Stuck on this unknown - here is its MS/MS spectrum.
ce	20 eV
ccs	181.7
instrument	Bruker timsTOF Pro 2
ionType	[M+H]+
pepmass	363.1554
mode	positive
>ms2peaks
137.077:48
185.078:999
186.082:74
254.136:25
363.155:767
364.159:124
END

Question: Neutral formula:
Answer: C16H24F2N2O3S
Question: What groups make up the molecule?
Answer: tertiary amine; sulfonamide; benzene ring; pyrrolidine
Question: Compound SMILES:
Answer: CCNS(=O)(=O)C1CCN(Cc2cc(C)c(C)cc2OC(F)F)C1
